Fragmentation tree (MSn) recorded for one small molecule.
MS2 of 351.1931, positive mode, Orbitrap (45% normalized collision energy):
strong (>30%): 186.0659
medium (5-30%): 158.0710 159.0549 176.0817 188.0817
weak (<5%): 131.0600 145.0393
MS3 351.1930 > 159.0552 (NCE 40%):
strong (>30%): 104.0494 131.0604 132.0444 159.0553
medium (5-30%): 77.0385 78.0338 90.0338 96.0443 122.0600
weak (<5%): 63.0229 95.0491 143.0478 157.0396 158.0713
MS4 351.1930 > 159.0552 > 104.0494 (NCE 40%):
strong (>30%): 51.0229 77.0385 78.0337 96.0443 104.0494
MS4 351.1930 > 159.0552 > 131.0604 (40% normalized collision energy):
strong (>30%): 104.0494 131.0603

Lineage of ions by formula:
C19H23N6O+ -(C10H16N4)-> C9H7N2O+ -(C2HNO)-> C7H6N+
C19H23N6O+ -(C10H16N4)-> C9H7N2O+ -(CO)-> C8H7N2+
Fragmented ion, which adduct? [M+H]+
Anyone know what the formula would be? C19H22N6O
Annotated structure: Cn1cc(-c2ncccc2C(=O)N2CCC(c3ccnn3C)CC2)cn1
Q: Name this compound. 2-(1-methyl-1H-pyrazol-4-yl)-3-[4-(1-methyl-1H-pyrazol-5-yl)piperidine-1-carbonyl]pyridine
